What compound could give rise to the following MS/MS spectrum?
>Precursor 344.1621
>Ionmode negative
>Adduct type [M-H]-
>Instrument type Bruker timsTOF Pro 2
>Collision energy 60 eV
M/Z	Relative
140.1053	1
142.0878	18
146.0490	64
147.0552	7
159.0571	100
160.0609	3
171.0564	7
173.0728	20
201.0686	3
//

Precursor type [M-H]-; M(neutral) = 344.1621 + 1.0073 = 345.1694 Da.
48 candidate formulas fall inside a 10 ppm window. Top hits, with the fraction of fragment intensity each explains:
C11H23N9O2S -0.5 ppm, 97%
C18H23N3O4 +1.5 ppm, 99%
C14H27F3NO3P +3.8 ppm, 99%
C16H20FN7O -5.7 ppm, 99%
C13H29FNO6P -6.6 ppm, 98%
Candidate C18H23N3O4 preferred (+1.5 ppm, RDBE 9); candidates such as C16H20FN7O achieve the same coverage only with more heteroatom kinds.
So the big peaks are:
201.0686 C11H9N2O2-, loss of C7H13NO2
173.0728 C10H9N2O-, loss of C8H13NO3
159.0571 C9H7N2O-, loss of C9H15NO3
146.0490 C8H6N2O-, loss of C10H16NO3
142.0878 C7H12NO2-, loss of C11H10N2O2
All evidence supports C18H23N3O4 with the connectivity CC1CC(C(=O)O)CN(C(=O)CCCc2ccc3[nH]c(=O)[nH]c3c2)C1.
